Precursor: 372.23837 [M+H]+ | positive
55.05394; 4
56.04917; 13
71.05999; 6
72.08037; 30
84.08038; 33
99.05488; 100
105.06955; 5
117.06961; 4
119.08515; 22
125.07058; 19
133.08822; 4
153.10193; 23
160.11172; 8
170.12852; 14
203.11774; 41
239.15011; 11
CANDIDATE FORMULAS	C15H29F4N5O (+0.7 ppm), C19H33NO6 (+0.8 ppm), C12H33N7O4S (-1.0 ppm), C20H29N5O2 (-2.8 ppm); 17 CHNOPSFCl formulas within 5 ppm
FORMULA	C20H29N5O2
PRECURSOR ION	C20H30N5O2+
FRAGMENTS	203.11774 C12H15N2O+, 170.12852 C8H16N3O+, 153.10193 C8H13N2O+, 125.07058 C6H9N2O+, 119.08515 C9H11+, 99.05488 C4H7N2O+, 84.08038 C5H10N+, 72.08037 C4H10N+
GROUPS	tertiary amine; urea; benzene ring; piperidine
SMILES	O=C(NCCN1CCc2ccccc2C1)N1CCC(N2CCNC2=O)CC1
INSTRUMENT	Orbitrap ID-X
COLLISION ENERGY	NCE 60
